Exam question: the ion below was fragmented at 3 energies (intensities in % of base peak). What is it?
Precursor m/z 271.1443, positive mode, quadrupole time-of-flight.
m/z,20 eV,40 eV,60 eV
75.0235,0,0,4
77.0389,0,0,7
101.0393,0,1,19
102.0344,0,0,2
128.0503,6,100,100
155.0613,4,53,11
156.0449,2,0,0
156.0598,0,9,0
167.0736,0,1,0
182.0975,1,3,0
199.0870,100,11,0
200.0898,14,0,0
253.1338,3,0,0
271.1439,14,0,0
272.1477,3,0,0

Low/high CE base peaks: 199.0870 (C12H11N2O+) / 128.0503 (C9H6N+).
1. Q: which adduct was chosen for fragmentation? [M+H]+
2. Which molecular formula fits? C16H18N2O2
3. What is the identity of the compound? 1-(3,3-dimethylmorpholine-4-carbonyl)isoquinoline
4. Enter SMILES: CC1(C)COCCN1C(=O)c1nccc2ccccc12
